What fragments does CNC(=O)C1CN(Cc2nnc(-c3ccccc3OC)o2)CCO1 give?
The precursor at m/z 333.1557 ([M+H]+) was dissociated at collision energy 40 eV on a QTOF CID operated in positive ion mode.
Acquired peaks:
mz,intensity
157.098,999
114.056,166
86.061,148
98.061,59
100.076,36
96.045,22
Ion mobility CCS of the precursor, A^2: 179.2
